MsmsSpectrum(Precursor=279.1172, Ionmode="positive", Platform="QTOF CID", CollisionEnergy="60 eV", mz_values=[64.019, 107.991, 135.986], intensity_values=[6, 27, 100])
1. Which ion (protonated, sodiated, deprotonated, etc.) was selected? [M+H]+
2. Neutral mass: 278.1089
3. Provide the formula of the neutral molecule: C14H18N2O2S
4. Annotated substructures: amide, nitrile, morpholine, thiophene
5. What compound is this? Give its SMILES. CC(C)(C)C1CN(C(=O)c2cscc2C#N)CCO1
6. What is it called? 4-(2-tert-butylmorpholine-4-carbonyl)thiophene-3-carbonitrile
